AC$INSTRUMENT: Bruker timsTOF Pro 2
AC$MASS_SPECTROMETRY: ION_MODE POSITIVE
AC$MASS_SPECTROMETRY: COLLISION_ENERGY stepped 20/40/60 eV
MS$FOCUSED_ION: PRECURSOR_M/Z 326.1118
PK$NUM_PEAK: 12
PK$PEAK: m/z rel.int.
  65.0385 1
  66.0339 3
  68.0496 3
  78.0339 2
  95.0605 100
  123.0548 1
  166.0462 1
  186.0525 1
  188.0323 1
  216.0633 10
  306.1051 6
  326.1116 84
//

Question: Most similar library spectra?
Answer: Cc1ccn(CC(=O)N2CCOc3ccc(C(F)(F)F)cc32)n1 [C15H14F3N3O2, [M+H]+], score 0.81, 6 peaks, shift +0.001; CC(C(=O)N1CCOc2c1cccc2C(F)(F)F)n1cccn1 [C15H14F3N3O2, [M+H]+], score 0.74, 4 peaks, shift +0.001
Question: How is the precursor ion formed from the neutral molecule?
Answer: [M+H]+
Question: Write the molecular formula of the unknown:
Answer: C15H14F3N3O2
Question: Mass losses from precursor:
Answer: FH (hydrogen fluoride) to 306.1051
Question: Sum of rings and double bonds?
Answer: 9
Question: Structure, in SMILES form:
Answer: Cc1ccn(CC(=O)N2CCOc3c2cccc3C(F)(F)F)n1
